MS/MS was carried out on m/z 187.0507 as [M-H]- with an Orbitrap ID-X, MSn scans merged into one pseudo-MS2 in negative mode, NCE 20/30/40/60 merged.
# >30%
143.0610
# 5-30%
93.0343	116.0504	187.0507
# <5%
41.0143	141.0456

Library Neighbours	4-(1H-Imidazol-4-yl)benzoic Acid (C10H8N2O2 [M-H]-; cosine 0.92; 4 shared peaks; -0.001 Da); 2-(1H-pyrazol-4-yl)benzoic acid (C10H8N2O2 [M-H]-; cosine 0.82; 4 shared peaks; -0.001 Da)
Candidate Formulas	C7H12ClF3 (+0.1 ppm), C5H9ClN6 (+1.4 ppm), C10H8N2O2 (-3.2 ppm), C5H8F4N2O (+3.7 ppm)
Formula	C10H8N2O2
Fragments	143.0610 C9H7N2-
Groups	carboxylic acid, benzene ring, pyridine
Smiles	Nc1nccc2cc(C(=O)O)ccc12
Name	1-aminoisoquinoline-6-carboxylic acid
